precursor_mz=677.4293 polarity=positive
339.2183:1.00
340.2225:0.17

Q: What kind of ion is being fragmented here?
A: [2M+H]+
Q: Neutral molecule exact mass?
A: 338.2107
Q: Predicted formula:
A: C20H26N4O
Q: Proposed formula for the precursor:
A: C40H53N8O2+
Q: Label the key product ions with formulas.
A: 339.2183 C20H27N4O+
Q: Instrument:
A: Bruker timsTOF Pro 2
Q: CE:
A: 20 eV
Q: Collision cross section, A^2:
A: 276.3
